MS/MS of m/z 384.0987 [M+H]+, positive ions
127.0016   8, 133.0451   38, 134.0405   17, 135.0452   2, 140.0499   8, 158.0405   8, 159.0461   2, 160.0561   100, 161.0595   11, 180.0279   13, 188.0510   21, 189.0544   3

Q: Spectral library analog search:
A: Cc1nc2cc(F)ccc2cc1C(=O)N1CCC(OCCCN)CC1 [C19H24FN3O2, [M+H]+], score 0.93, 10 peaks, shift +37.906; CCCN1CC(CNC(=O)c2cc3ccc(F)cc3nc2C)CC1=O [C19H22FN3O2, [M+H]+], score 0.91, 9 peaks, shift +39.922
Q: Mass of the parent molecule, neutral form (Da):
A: 383.0904
Q: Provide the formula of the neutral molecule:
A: C20H15F2N3OS
Q: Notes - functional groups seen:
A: amide, benzene ring, pyridine, thiazole, aryl fluoride
Q: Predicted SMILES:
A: N(CCc1nc2cc(F)ccc2s1)C(=O)c1cc2ccc(F)cc2nc1C
Q: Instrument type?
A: Bruker timsTOF Pro 2
Q: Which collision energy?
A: 60 eV
Q: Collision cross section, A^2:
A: 189.2
